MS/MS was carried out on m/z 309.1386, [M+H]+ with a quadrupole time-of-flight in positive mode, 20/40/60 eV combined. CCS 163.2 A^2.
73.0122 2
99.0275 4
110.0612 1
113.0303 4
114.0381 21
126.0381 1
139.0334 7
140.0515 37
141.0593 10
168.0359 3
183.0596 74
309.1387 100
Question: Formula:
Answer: C14H20N4O2S
Question: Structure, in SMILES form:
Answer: Cc1nc(C)c(C(C)NC(=O)NCc2c(C)noc2C)s1
